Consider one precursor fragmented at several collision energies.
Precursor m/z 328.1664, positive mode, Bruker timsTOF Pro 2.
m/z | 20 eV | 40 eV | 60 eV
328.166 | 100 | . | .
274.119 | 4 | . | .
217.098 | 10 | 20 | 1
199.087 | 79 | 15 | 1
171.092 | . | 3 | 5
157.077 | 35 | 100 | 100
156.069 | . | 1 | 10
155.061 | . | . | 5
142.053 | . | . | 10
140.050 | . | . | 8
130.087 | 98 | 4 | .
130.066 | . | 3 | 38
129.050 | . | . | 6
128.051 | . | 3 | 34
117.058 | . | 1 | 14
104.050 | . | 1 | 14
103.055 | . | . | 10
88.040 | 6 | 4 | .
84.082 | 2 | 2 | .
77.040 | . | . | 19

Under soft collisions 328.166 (C18H22N3O3+) leads; under hard collisions 157.077 (C10H9N2+) leads.
adduct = [M+H]+
formula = C18H21N3O3
smiles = O=C(O)CN(C(=O)CCc1cnn(-c2ccccc2)c1)C1CCC1
